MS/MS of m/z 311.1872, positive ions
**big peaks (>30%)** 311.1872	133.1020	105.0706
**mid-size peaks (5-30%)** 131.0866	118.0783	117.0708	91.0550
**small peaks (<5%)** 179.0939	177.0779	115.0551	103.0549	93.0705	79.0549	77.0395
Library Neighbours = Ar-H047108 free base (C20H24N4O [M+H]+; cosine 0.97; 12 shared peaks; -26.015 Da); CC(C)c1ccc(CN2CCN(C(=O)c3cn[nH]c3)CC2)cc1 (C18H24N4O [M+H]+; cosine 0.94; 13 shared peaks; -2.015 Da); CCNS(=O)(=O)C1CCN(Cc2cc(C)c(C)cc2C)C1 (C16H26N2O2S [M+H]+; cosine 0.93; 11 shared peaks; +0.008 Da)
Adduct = [M+H]+
Candidate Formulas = C18H22N4O (+1.8 ppm), C16H27N2O2P (-3.5 ppm), C14H28ClFN2O2 (-7.8 ppm); 24 CHNOPSFCl formulas within 10 ppm
Formula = C18H22N4O
Smiles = C(c1ccc(C(C)C)cc1)N(C(=O)c1cncnc1N)C1CC1
Name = 4-amino-N-cyclopropyl-N-{[4-(propan-2-yl)phenyl]methyl}pyrimidine-5-carboxamide
Instrument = Bruker timsTOF Pro 2
Collision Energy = 20/40/60 eV combined
Ccs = 180.6
